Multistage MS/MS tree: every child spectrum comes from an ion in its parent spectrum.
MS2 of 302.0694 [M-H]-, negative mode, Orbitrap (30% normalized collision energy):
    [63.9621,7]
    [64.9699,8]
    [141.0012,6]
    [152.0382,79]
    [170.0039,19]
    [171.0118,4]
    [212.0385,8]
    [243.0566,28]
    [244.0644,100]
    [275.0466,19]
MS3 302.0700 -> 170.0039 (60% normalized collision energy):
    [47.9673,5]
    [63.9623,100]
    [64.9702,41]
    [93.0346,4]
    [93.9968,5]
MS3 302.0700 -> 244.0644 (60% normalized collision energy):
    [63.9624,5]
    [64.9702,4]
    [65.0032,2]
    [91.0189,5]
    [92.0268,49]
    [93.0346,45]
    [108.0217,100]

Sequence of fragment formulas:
C12H16NO6S- -(C5H10NO3)-> C7H6O3S-
C12H16NO6S- -(C2H2O2)-> C10H14NO4S-
1. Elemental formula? C12H17NO6S
2. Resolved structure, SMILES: COCCN(C)S(=O)(=O)c1ccc(C(=O)O)cc1OC
